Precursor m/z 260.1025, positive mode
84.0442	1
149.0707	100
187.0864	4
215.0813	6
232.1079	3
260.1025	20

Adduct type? [M+H]+. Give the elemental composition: C13H13N3O3. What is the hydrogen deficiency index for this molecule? 9. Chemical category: Isoindoles and derivatives / Isoindolines. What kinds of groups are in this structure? lactam; imide; aniline nitrogen; benzene ring. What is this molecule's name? Lenalidomide. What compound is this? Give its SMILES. Nc1cccc2c1CN(C1CCC(=O)NC1=O)C2=O. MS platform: Orbitrap ID-X. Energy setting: 15% (normalized).
